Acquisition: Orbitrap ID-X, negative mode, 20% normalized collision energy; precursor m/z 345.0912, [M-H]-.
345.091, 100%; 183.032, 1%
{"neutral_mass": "346.0987", "formula": "C17H18N2O4S", "smiles": "O1C(C)CN(S(=O)(=O)c2ccc3c4c(cccc24)C(=O)N3)CC1C"}
